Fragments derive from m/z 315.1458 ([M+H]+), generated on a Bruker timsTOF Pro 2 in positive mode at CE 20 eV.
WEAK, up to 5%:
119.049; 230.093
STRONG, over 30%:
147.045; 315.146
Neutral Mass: 314.1379
Precursor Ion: C16H19N4O3+
Fragments: 147.045 C9H7O2+, 119.049 C8H7O+
Formula: C16H18N4O3
Rdbe: 10
Groups: amide, benzene ring, morpholine
Name: 4-(1,3-dihydro-2-benzofuran-5-carbonyl)-3-(1-methyl-1H-1,2,4-triazol-5-yl)morpholine
Smiles: Cn1ncnc1C1COCCN1C(=O)c1ccc2c(c1)COC2
